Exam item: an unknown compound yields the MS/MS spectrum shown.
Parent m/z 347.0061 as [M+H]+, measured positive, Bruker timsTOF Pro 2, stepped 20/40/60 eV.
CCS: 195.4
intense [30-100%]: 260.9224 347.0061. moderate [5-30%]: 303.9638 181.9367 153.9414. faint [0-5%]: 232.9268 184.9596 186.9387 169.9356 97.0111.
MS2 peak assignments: 303.9638 C10H11BrNO3S+; 260.9224 C8H6BrO3S+; 232.9268 C7H6BrO2S+; 181.9367 C7H3BrO+; 153.9414 C6H3Br+
Neutral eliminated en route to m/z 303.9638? C2H5N
Give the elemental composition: C12H15BrN2O3S
Groups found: amide, secondary amine, benzene ring, piperazine, aryl bromide
Please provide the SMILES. CS(=O)(=O)c1ccc(Br)c(C(=O)N2CCNCC2)c1
